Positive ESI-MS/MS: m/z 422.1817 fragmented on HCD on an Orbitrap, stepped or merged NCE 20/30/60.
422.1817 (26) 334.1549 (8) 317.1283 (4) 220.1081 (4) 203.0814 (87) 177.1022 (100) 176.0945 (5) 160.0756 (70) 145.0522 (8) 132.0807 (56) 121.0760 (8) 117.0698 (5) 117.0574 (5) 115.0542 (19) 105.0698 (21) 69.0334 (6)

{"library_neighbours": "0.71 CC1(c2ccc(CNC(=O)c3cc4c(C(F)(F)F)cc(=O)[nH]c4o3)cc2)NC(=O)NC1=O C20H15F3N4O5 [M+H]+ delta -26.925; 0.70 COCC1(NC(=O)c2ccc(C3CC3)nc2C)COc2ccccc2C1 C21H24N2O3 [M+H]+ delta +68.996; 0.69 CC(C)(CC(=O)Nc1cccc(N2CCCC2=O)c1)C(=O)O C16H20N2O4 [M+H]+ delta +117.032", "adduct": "[M+H]+", "candidate_formulas": "C20H25F2N5OS (-0.9 ppm), C22H23N5O4 (-1.4 ppm), C14H28Cl2F3N7 (+2.1 ppm), C13H31N3O10S (+3.3 ppm), C23H19N9 (-4.6 ppm); 66 CHNOPSFCl formulas within 5 ppm", "formula": "C22H23N5O4", "fragments": "203.0814 C11H11N2O2+; 177.1022 C10H13N2O+; 160.0756 C10H10NO+; 145.0522 C9H7NO+; 132.0807 C9H10N+; 121.0760 C7H9N2+; 115.0542 C9H7+; 105.0698 C8H9+", "rdbe": "14", "smiles": "CC1(c2ccc(CNC(=O)Nc3ccc(N4CCCC4=O)cc3)cc2)NC(=O)NC1=O"}
